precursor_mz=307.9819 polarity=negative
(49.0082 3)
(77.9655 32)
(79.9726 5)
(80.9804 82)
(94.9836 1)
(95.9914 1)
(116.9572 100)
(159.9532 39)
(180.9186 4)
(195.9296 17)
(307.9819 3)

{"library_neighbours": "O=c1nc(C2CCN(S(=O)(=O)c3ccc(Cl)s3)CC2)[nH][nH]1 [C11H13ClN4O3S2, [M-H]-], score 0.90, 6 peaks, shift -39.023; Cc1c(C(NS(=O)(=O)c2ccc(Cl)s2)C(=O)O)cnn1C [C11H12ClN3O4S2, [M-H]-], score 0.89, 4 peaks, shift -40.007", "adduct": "[M-H]-", "neutral_mass": "308.9896", "formula": "C10H12ClNO4S2", "name": "1-(5-chlorothiophene-2-sulfonamido)cyclopentane-1-carboxylic acid", "smiles": "O=C(O)C1(NS(=O)(=O)c2ccc(Cl)s2)CCCC1", "instrument": "Orbitrap ID-X, MSn scans merged into one pseudo-MS2", "collision_energy": "stepped or merged NCE 20/30/40/60"}
